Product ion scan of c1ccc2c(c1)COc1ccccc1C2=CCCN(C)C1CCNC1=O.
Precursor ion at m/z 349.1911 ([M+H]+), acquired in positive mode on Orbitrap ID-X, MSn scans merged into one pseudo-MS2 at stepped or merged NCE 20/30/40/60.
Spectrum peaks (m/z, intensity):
# big peaks (> 30 %)
95.0491 / 107.0491 / 235.1119 / 349.1906
# mid-size peaks (5–30 %)
51.0229 / 77.0385 / 79.0541 / 91.0542 / 115.0542 / 117.0698 / 127.0865 / 129.0698 / 141.0698 / 194.0726 / 202.0776 / 220.0884
